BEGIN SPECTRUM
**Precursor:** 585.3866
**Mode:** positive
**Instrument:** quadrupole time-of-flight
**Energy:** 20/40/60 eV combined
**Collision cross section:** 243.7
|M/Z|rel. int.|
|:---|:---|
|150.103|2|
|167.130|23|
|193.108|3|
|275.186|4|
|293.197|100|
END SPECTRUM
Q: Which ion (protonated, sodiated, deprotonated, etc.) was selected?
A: [2M+H]+
Q: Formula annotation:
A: C15H24N4O2
Q: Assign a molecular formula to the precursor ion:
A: C30H49N8O4+
Q: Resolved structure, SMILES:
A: N(Cc1nnc(C2CCC2)n1C)C(=O)C1(O)CCCCC1
